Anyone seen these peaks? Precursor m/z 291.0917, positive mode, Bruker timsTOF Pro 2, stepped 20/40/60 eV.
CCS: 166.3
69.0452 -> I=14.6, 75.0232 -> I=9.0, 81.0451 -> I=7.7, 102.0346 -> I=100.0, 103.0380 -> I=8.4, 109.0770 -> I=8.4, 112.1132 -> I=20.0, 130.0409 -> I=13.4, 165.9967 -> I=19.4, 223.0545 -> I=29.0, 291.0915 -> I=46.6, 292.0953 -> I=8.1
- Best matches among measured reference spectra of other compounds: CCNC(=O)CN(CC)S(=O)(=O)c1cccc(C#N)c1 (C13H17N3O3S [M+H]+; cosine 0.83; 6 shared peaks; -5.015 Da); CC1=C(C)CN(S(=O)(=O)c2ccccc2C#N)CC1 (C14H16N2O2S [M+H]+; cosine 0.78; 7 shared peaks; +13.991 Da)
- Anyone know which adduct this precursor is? [M+H]+
- Neutral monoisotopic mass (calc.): 290.0837
- Molecular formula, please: C13H14N4O2S
- Anyone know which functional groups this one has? nitrile; sulfonamide; benzene ring; pyrazole
- Compound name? 3-cyano-N-[1-(1H-pyrazol-1-yl)propan-2-yl]benzene-1-sulfonamide
- Canonical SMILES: CC(Cn1cccn1)NS(=O)(=O)c1cccc(C#N)c1
